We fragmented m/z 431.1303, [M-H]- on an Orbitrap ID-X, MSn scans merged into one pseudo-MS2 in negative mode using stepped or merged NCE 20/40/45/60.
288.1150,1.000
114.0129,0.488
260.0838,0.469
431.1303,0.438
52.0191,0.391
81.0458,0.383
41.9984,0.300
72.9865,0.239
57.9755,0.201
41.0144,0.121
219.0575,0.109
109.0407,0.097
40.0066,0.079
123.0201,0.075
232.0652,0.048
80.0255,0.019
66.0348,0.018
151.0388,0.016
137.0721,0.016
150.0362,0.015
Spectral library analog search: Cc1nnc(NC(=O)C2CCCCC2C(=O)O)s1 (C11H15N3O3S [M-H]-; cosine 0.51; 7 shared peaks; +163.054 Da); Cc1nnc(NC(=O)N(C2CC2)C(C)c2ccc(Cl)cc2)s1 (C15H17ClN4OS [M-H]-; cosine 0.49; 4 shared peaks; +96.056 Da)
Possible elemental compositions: C15H26F2N2O8S (-0.5 ppm), C19H21FN6O3S (-1.0 ppm), C14H24N8O4S2 (+3.2 ppm), C17H26ClF4N2O2P (+4.4 ppm); 112 CHNOPSFCl formulas within 5 ppm
Top-ranked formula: C19H21FN6O3S
What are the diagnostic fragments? 41.9984 = cyanate
Annotation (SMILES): Cc1nnc(NC(=O)CN2CCC3(CC2)NC(=O)N(Cc2ccc(F)cc2)C3=O)s1
